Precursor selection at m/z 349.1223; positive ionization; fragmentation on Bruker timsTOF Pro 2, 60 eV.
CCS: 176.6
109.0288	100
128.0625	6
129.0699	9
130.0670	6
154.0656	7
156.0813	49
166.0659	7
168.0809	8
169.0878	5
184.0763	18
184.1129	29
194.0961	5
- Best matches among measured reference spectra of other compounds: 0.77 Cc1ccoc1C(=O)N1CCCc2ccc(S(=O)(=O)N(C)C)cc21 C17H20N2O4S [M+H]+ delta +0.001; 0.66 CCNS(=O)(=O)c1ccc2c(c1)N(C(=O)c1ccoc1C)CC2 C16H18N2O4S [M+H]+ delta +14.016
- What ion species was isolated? [M+H]+
- Suggest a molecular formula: C17H20N2O4S
- Ion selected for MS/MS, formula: C17H21N2O4S+
- Assigned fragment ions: 184.1129 C13H14N+, 184.0763 C12H10NO+, 168.0809 C12H10N+, 156.0813 C11H10N+, 109.0288 C6H5O2+
- Annotated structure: Cc1occc1C(=O)N1CCCc2ccc(S(=O)(=O)N(C)C)cc21
